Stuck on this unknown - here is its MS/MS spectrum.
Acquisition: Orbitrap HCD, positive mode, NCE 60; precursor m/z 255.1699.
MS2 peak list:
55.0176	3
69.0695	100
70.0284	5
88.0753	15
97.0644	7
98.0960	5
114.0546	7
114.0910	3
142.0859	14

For [M+H]+ the neutral molecule weighs 255.1699 - 1.0073 = 254.1626.
4 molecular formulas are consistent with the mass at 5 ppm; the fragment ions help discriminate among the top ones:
C11H24F2N2S -0.8 ppm, 66%
C13H22N2O3 -1.6 ppm, 100%
C8H23ClN6O +1.7 ppm, 9%
C7H23N6O2P +2.4 ppm, 77%
The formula C13H22N2O3 best accounts for the observed fragments, at -1.6 ppm and RDBE 4.
Main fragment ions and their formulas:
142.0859 C7H12NO2+, loss of C6H11NO
114.0546 C5H8NO2+, loss of C8H15NO
98.0960 C6H12N+, loss of C7H11NO3
97.0644 C6H9O+, loss of C7H14N2O2
88.0753 C4H10NO+, loss of C9H13NO2
70.0284 C3H4NO+, loss of C10H19NO2
69.0695 C5H9+, loss of C8H14N2O3
For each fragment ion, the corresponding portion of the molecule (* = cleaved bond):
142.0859 *CCC(=O)N1CCOCC1
114.0546 *C(=O)N1CCOCC1
97.0644 *C(=O)C1CCCC1
88.0753 *N1CCOCC1
So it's O=C(NCCC(=O)N1CCOCC1)C1CCCC1, which fits C13H22N2O3.
